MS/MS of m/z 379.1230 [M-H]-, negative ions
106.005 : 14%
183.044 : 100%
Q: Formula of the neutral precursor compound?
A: C20H20N4O2S
Q: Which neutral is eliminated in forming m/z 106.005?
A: C16H19NOS
Q: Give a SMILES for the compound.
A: N#Cc1nc(-c2ccccc2)oc1NCC(c1cccs1)N1CCOCC1
Q: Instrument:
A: Bruker timsTOF Pro 2
Q: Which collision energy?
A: 40 eV
Q: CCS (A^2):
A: 196.7
